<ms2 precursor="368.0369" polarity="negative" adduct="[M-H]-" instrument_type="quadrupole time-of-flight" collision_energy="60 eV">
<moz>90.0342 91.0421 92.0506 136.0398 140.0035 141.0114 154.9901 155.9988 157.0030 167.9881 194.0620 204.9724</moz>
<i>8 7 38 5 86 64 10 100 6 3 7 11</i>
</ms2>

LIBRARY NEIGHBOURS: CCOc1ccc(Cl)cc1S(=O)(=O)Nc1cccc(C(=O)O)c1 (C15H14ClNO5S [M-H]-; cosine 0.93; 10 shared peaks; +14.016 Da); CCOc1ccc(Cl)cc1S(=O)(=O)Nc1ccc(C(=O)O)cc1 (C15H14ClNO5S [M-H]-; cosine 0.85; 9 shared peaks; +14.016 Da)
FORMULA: C16H16ClNO5S
FRAGMENTS: 204.9724 C7H6ClO3S-, 141.0114 C7H6ClO-, 136.0398 C7H6NO2-, 92.0506 C6H6N-, 90.0342 C6H4N-
SMILES: CCOc1cc(C)c(Cl)cc1S(=O)(=O)Nc1cccc(C(=O)O)c1
